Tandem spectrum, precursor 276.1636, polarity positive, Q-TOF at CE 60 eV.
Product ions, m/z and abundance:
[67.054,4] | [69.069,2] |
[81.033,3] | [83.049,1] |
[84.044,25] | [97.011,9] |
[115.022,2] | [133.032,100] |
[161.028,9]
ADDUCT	[M+H]+
NEUTRAL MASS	275.1555
PRECURSOR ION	C13H26NO3S+
FRAGMENTS	161.028 C6H9O3S+; 133.032 C5H9O2S+; 97.011 C5H5S+; 84.044 C4H6NO+; 67.054 C5H7+
FORMULA	C13H25NO3S
RDBE	2
SMILES	C(C)C(CC)(CC)NC(=O)CC1CCS(=O)(=O)C1
